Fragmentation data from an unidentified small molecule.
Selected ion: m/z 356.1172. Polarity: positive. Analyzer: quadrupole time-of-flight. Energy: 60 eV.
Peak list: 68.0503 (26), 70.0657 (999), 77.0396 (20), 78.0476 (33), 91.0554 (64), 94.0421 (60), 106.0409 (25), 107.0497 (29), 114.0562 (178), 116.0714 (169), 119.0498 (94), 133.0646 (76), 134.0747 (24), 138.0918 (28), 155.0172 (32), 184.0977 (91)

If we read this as [M+H]+, the neutral should be 356.1172 - 1.0073 = 355.1099 Da.
For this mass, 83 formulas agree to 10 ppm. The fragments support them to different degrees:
C15H19FN3O4P +0.6 ppm, 100%
C17H17N5O2S -1.0 ppm, 100%
C14H15F2N5O4 +2.0 ppm, 100%
C16H21NO6S +2.7 ppm, 100%
Peak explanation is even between C16H21NO6S and C17H17N5O2S. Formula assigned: C16H21NO6S (+2.7 ppm, RDBE 7).
Identify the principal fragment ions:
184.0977 C9H14NO3+, loss of C7H8O3S
133.0646 C9H9O+, loss of C7H13NO5S
119.0498 C8H7O+, loss of C8H15NO5S
116.0714 C5H10NO2+, loss of C11H12O4S
114.0562 C5H8NO2+, loss of C11H14O4S
94.0421 C6H6O+, loss of C10H16NO5S
91.0554 C7H7+, loss of C9H15NO6S
78.0476 C6H6+, loss of C10H16NO6S
70.0657 C4H8N+, loss of C12H14O6S; pyrrolinium (proline/pyrrolidine immonium)
Identified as c1cc(S(C)(=O)=O)ccc1OCCCC(=O)N1CCCC1C(=O)O (molecular formula C16H21NO6S).
